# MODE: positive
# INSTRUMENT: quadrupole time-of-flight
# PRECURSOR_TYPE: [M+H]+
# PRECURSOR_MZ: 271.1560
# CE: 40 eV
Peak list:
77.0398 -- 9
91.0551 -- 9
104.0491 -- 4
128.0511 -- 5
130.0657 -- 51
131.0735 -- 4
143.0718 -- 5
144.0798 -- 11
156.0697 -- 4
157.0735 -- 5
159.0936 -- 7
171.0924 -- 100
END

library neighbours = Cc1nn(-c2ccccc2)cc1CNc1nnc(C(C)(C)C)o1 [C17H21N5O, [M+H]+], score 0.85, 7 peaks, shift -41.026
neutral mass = 270.1481
candidate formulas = C12H19FN4O2 (-1.8 ppm), C15H18N4O (+2.5 ppm), C10H18F4N4 (+7.3 ppm); 15 CHNOPSFCl formulas within 10 ppm
formula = C15H18N4O
fragments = 171.0924 C11H11N2+, 159.0936 C10H11N2+, 156.0697 C10H8N2+, 128.0511 C9H6N+, 77.0398 C6H5+
diagnostic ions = 77.0398 = phenyl
smiles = Cc1nn(-c2ccccc2)cc1CNC1(C(N)=O)CC1
name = 1-{[(3-methyl-1-phenyl-1H-pyrazol-4-yl)methyl]amino}cyclopropane-1-carboxamide
